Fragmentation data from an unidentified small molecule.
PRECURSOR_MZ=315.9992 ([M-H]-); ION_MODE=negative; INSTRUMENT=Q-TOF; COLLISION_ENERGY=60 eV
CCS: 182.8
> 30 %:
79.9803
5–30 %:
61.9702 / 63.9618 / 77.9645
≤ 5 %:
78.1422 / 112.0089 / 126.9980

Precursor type [M-H]-; M(neutral) = 315.9992 + 1.0073 = 317.0065 Da.
formula_candidates=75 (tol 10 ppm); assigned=C11H12ClN3O2S2; error=+1.7 ppm; rdbe=7
Product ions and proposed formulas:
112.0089 C6H5Cl-, loss of C5H6N3O2S2
79.9803 H2NO2S-, loss of C11H9ClN2S
77.9645 NO2S-, loss of C11H11ClN2S
63.9618 O2S-, loss of C11H11ClN3S
61.9702 NOS-, loss of C11H11ClN2OS
Observed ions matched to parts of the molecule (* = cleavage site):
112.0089 *c1ccccc1Cl
79.9803 *S(N)(=O)=O
77.9645 *S(N)(=O)=O
Structure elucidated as Cc1nc(NCc2ccccc2Cl)sc1S(N)(=O)=O; its formula is C11H12ClN3O2S2.
